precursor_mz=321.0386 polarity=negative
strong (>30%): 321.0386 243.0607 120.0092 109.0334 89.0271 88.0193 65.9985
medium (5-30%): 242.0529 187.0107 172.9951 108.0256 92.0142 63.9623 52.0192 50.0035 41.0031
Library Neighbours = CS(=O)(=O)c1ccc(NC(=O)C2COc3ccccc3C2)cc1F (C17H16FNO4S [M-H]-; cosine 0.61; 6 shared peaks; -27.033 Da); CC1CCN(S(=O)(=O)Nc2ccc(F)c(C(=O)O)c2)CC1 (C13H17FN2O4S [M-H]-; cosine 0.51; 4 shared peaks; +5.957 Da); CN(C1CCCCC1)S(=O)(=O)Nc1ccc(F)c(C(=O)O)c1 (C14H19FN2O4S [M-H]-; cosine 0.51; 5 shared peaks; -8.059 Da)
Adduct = [M-H]-
Neutral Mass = 322.0457
Formula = C11H15FN2O4S2
Fragments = 243.0607 C10H12FN2O2S-, 242.0529 C10H11FN2O2S-, 108.0256 C6H3FN-, 89.0271 C6H3N-, 88.0193 C6H2N-
Smiles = CS(=O)(=O)Nc1ccc(S(=O)(=O)N2CCCC2)c(F)c1
Instrument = Orbitrap ID-X, MSn scans merged into one pseudo-MS2
Collision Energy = NCE 20/40/45/60 merged
